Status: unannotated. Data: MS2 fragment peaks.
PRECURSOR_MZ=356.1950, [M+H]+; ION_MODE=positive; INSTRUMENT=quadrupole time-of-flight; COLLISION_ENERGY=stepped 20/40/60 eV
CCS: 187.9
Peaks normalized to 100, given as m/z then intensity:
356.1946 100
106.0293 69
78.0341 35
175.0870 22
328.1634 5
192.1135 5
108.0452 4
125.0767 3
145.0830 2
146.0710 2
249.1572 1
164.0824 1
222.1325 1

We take [M+H]+, so the intact neutral weighs 356.1950 - 1.0073 = 355.1877 Da.
Mass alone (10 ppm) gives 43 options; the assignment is C18H24F3N3O, error +1.6 ppm, RDBE 7.
Consistent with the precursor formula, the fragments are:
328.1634 C16H21F3N3O+, loss of ethylene (C2H4)
192.1135 C10H14N3O+, loss of C8H11F3
175.0870 C10H11N2O+, loss of C8H14F3N
108.0452 C6H6NO+, loss of C12H19F3N2
106.0293 C6H4NO+, loss of C12H21F3N2
78.0341 C5H4N+, loss of C13H21F3N2O
Observed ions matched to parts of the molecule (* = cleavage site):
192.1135 *NC1CCN(C(=O)c2cccnc2)C1
175.0870 *C1CCN(C(=O)c2cccnc2)C1
108.0452 *C(=O)c1cccnc1
106.0293 *C(=O)c1cccnc1
In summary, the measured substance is O=C(c1cccnc1)N1CCC(NCC2CCC(C(F)(F)F)CC2)C1, of composition C18H24F3N3O.
